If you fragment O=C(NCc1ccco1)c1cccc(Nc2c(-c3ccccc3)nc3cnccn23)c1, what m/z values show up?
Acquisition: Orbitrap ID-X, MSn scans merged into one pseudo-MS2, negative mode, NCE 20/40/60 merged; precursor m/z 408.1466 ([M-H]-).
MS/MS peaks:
<mzs>41.9980 120.0447 207.0674 208.0752 209.0829 283.0988 284.1065 285.1145 310.1086 326.1040 328.1198 408.1466</mzs>
<intensities>8 3 15 42 23 13 5 22 4 3 4 100</intensities>
<label>"CNO-" "" "C12H7N4-" "C12H8N4-" "C12H9N4-" "C18H11N4-" "" "C18H13N4-" "C19H12N5-" "C19H12N5O-" "C19H14N5O-" "C24H18N5O2-"</label>
